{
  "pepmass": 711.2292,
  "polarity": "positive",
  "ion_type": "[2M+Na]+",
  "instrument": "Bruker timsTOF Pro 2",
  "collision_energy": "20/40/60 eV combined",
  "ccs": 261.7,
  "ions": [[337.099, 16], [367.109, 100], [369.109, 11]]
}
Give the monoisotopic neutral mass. 344.1195
Formula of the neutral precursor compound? C18H20N2O3S
